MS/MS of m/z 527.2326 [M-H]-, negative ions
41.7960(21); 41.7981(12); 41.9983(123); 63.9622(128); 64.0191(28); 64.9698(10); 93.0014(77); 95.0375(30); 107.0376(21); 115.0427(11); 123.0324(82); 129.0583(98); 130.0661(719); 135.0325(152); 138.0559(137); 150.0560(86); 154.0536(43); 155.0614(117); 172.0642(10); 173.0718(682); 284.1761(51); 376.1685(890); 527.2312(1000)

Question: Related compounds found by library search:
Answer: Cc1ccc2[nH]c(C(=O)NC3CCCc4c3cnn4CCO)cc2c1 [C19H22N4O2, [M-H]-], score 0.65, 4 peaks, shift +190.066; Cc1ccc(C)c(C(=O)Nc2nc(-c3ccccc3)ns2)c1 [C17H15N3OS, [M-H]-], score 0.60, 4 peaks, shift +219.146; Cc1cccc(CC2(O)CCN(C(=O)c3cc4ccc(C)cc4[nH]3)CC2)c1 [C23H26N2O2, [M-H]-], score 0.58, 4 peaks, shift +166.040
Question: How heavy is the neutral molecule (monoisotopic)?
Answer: 528.2406
Question: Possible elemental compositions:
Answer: C15H36F3N8O7P (+0.4 ppm), C19H41Cl2F3N6OS (+1.3 ppm), C27H36N4O5S (-1.4 ppm), C26H34FN6O3P (-2.9 ppm), C30H32N4O5 (+4.9 ppm); 171 CHNOPSFCl formulas within 5 ppm
Question: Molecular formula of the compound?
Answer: C27H36N4O5S
Question: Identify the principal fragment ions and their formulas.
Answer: 376.1685 C19H26N3O3S-; 173.0718 C10H9N2O-; 138.0559 C7H8NO2-; 135.0325 C7H5NO2-; 130.0661 C9H8N-
Question: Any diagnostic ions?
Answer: 41.9983 = cyanate
Question: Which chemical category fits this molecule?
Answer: Indoles and derivatives / Indolecarboxylic acids and derivatives
Question: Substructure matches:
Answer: amide, methoxy, sulfonamide, benzene ring, pyridine, indole, piperidine
Question: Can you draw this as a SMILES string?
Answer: CCS(=O)(=O)N1CCC(C(C)n2c(C)c(C(=O)NCc3c(OC)cc(C)[nH]c3=O)c3ccccc32)CC1
Question: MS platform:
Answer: Orbitrap ID-X, MSn scans merged into one pseudo-MS2
Question: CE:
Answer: merged NCE 20/30/40/60
